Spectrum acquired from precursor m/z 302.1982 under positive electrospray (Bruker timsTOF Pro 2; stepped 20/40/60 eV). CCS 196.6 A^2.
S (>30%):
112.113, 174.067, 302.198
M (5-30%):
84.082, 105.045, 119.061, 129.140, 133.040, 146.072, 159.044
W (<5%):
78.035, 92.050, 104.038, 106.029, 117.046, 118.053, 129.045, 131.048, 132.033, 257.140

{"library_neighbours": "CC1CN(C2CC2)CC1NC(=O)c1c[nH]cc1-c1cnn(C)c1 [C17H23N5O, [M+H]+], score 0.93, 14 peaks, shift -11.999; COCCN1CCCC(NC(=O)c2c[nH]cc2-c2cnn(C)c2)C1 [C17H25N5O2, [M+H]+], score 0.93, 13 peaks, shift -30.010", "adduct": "[M+H]+", "candidate_formulas": "C8H25ClFN9 (+1.2 ppm), C13H24FN5O2 (-1.6 ppm), C16H23N5O (+2.2 ppm), C15H28ClN3O (-3.9 ppm); 10 CHNOPSFCl formulas within 10 ppm", "formula": "C16H23N5O", "fragments": "174.067 C9H8N3O+; 159.044 C8H5N3O+; 112.113 C7H14N+", "smiles": "CCN1CCCC(NC(=O)c2c[nH]cc2-c2cnn(C)c2)C1", "name": "N-(1-ethylpiperidin-3-yl)-4-(1-methyl-1H-pyrazol-4-yl)-1H-pyrrole-3-carboxamide"}
